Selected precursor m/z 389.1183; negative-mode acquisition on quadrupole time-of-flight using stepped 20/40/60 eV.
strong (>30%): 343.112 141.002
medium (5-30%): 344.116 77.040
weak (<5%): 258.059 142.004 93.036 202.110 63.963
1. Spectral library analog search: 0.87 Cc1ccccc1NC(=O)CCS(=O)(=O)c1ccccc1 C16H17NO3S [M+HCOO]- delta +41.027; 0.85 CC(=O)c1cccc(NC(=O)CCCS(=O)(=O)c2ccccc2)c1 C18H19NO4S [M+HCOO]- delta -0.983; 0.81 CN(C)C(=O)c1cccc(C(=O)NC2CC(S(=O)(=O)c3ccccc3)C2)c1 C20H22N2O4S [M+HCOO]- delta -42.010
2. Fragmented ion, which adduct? [M+HCOO]-
3. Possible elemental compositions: C18H20N2O3S (+1.8 ppm), C14H26ClFO4S (-6.8 ppm), C12H25ClN2O5S (+8.2 ppm); 80 CHNOPSFCl formulas within 10 ppm
4. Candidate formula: C18H20N2O3S
5. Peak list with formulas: 343.112 C18H19N2O3S-; 258.059 C14H12NO2S-; 141.002 C6H5O2S-; 77.040 C6H5-
6. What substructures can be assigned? amide, sulfone, aniline nitrogen, benzene ring
7. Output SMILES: O=C(CNc1cccc(CS(=O)(=O)c2ccccc2)c1)NC1CC1
